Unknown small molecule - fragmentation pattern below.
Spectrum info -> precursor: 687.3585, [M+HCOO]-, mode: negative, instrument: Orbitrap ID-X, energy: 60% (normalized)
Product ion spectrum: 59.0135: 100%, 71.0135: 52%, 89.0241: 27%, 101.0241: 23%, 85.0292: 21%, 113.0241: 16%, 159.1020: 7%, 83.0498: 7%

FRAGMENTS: 101.0241 C4H5O3-; 89.0241 C3H5O3-; 85.0292 C4H5O2-; 71.0135 C3H3O2-; 59.0135 C2H3O2-
FORMULA: C33H54O12
GROUPS: ketone, alcohol, glycoside, steroid-type tetracycle
SMILES: C(O)C1OC(OC(C)(C)CCC(O)C(C)(O)C2CCC3(O)C4=CC(=O)C5CC(O)C(O)CC5(C)C4CCC23C)C(O)C(O)C1O
REPORTED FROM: Rhaponticum carthamoides, Pfaffia iresinoides
